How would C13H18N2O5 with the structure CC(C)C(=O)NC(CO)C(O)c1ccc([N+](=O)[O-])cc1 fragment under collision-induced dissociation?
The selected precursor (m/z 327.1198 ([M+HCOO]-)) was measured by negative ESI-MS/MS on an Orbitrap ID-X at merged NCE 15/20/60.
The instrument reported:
strong (>30%): 281.1137 194.0452 45.9930 121.0290
medium (5-30%): 151.0269 176.0346 152.0347 86.0606 44.9977 128.0712
weak (<5%): 148.0398 159.0320 59.0133 41.9981
